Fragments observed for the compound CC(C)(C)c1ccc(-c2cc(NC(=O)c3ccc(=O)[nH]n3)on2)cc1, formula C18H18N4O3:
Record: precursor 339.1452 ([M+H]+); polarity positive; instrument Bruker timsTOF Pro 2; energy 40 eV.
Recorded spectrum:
91.056,10.9
95.025,5.7 [C4H3N2O+]
105.071,13.4
122.036,31.3 [C5H4N3O+]
123.020,21.1 [C5H3N2O2+]
144.045,14.1 [C9H6NO+]
157.090,41.5 [C11H11N+]
160.113,5.9 [C11H14N+]
162.056,15.1
172.113,69.4 [C12H14N+]
180.041,22.9
187.051,6.9 [C10H7N2O2+]
200.108,100.0 [C13H14NO+]
243.113,10.0 [C14H15N2O2+]
